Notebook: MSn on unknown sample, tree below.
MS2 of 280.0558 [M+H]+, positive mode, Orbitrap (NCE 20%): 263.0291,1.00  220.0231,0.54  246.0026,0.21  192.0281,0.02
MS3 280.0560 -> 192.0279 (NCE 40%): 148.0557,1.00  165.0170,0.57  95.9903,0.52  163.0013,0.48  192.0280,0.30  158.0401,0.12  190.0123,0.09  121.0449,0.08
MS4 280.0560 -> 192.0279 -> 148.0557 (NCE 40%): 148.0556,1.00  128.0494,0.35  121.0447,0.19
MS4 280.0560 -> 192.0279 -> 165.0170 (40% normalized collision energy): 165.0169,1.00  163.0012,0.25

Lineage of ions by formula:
C12H11FN3O2S+ -(C2H4N2O2)-> C10H7FNS+ -(CS)-> C9H7FN+
C12H11FN3O2S+ -(C2H4N2O2)-> C10H7FNS+ -(CHN)-> C9H6FS+
Provide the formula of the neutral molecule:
C12H10FN3O2S
Report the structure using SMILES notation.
NC(=O)Nc1sc(-c2ccc(F)cc2)cc1C(N)=O
Compound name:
TPCA-1
